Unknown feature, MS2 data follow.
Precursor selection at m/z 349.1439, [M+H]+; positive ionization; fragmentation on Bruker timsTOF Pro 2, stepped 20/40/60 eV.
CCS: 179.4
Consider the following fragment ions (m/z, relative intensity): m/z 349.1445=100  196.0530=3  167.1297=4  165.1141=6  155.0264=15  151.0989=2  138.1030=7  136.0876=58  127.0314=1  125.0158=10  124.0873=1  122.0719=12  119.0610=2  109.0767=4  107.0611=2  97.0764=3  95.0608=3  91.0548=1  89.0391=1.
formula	C17H21ClN4O2
smiles	COc1cccc(Cl)c1CC(=O)N(C)Cc1cnc(N(C)C)nc1
